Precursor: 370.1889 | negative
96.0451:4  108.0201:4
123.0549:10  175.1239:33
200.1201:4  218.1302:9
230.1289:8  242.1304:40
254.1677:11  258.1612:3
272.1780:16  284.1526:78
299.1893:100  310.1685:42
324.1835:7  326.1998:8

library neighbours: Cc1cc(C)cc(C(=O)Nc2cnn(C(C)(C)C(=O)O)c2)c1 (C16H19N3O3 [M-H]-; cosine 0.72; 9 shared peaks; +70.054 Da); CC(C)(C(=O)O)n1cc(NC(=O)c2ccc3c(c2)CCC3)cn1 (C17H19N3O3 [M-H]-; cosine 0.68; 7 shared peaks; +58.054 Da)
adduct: [M-H]-
candidate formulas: C19H25N5O3 (+1.2 ppm), C17H30N3O4P (-3.3 ppm), C9H23F6N9 (-5.1 ppm), C17H24F3N5O (+7.8 ppm); 50 CHNOPSFCl formulas within 10 ppm
formula: C19H25N5O3
smiles: CC(C)(C(=O)O)n1cc(NC(=O)c2ccc(N3CCCCCC3)nc2)cn1
instrument: Bruker timsTOF Pro 2
collision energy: 40 eV
ccs: 187.0
